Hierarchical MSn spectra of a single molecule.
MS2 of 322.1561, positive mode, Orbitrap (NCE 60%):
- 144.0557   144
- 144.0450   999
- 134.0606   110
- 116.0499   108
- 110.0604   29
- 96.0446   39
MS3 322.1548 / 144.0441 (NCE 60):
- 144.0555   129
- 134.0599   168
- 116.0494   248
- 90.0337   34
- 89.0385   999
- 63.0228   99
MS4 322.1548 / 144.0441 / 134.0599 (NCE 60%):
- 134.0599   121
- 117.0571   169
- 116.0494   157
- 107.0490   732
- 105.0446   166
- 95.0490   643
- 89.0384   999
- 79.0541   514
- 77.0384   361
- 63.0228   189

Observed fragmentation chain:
C19H20N3O2+, minus C10H14N2O gives C9H6NO+
Adduct	[M+H]+
Formula	C19H19N3O2
Smiles	[nH]1ccc2ccc(C(=O)N3CCC(Oc4ccc(C)cn4)C3)cc12
